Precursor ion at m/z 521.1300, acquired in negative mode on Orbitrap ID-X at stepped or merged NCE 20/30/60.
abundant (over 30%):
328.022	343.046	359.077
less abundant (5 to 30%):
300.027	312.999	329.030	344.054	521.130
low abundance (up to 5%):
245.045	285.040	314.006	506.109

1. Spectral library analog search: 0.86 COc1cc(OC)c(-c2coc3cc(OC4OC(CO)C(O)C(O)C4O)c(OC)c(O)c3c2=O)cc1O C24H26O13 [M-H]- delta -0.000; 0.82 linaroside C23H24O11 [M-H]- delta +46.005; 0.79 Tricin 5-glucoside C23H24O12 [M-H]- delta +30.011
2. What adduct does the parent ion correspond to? [M-H]-
3. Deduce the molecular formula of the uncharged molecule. C24H26O13
4. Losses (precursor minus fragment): C6H10O5 (an anhydrohexose) to 359.077
5. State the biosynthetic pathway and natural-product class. Shikimates and Phenylpropanoids / Isoflavonoids / Isoflavones
6. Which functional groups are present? phenol, alcohol, methoxy, glycoside, benzene ring
7. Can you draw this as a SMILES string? COc1cc(-c2coc3cc(OC4OC(CO)C(O)C(O)C4O)c(OC)c(O)c3c2=O)cc(O)c1OC
8. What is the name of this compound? Iridin
9. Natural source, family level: Iridaceae
